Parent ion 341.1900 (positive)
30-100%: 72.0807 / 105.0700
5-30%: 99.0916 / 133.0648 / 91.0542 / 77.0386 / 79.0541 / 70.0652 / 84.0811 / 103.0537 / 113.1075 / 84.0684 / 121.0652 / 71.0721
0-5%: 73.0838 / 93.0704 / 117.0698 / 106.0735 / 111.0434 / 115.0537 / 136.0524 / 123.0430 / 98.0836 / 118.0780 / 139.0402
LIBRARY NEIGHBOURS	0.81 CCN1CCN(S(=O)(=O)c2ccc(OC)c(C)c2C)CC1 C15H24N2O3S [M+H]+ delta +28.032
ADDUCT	[M+H]+
NEUTRAL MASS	340.1821
FORMULA	C17H28N2O3S
FRAGMENTS	105.0700 C8H9+; 99.0916 C5H11N2+; 91.0542 C7H7+; 77.0386 C6H5+; 72.0807 C4H10N+
SMILES	CCN1CCN(S(=O)(=O)c2cc(C(C)C)c(C)cc2OC)CC1
INSTRUMENT	Bruker timsTOF Pro 2
COLLISION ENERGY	60 eV
CCS	184.0
